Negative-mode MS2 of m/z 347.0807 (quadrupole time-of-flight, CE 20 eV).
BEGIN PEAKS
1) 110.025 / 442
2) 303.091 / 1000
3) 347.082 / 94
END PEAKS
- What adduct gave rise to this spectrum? [M-H]-
- From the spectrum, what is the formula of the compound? C17H17ClN2O4
- Product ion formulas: 303.091 C16H16ClN2O2-, 110.025 C5H4NO2-
- SMILES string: CN1CCC(NC(=O)c2cc(C(=O)O)co2)C1c1ccc(Cl)cc1
